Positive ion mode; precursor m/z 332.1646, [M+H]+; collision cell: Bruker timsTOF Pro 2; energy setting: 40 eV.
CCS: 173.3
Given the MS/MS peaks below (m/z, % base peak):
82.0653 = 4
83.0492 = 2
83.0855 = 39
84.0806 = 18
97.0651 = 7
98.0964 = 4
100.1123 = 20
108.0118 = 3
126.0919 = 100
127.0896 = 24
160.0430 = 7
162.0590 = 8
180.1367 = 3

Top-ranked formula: C14H25N3O4S
Any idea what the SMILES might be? CC1CCN(C(=O)C(=O)NCC2CCN(S(C)(=O)=O)C2)CC1
